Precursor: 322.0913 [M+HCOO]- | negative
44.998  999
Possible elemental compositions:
C12H14F3NO3 (+1.9 ppm), C18H15NS (+2.1 ppm), C9H16ClN5O3 (-3.9 ppm); 13 CHNOPSFCl formulas within 5 ppm
Give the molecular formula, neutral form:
C12H14F3NO3
Any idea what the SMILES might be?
Fc1cc(C(=O)N(C)CC(O)CO)ccc1C(F)F
MS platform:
Orbitrap ID-X
CE:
NCE 20%
